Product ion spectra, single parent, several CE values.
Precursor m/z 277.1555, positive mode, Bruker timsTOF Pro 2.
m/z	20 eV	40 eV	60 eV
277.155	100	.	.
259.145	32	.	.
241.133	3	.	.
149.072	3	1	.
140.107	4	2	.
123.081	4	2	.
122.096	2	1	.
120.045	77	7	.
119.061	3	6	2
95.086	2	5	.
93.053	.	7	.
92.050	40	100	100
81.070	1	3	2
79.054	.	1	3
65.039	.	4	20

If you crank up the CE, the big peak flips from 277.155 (C15H21N2O3+) to 92.050 (C6H6N+).
ADDUCT	[M+H]+
FORMULA	C15H20N2O3
SMILES	Cc1cccc(C(=O)N2CCCCC2CCC(=O)O)n1
